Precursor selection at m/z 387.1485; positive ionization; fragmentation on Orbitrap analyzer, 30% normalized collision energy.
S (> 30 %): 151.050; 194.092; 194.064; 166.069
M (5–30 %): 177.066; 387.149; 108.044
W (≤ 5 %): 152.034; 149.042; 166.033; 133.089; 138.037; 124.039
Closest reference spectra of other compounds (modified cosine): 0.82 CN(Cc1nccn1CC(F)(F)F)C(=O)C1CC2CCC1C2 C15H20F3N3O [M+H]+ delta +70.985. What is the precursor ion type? [M+H]+. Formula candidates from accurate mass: C19H22N4O3S (-0.1 ppm), C12H28ClN6O2PS (-2.2 ppm), C16H29ClF2N2S2 (-4.3 ppm), C12H24F5N2O4P (+4.8 ppm); 58 CHNOPSFCl formulas within 5 ppm. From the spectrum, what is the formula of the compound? C19H22N4O3S. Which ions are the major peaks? 194.092 C9H12N3O2+; 194.064 C10H12NOS+; 151.050 C7H7N2O2+. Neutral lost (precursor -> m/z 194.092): C10H11NOS. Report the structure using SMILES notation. Cc1nc(C2CCC2)sc1CC(=O)N1CC2CC1C2c1ocnc1C(N)=O.
